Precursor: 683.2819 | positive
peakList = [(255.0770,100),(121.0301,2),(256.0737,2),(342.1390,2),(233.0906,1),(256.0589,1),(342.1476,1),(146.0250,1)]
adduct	[2M+H]+
formula	C18H19N3O4
fragments	255.0770 C14H11N2O3+
smiles	Cn1c(C(=O)Nc2ccc(C(=O)N3CCOCC3)cc2)cccc1=O
instrument	Bruker timsTOF Pro 2
collision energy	60 eV
ccs	252.6
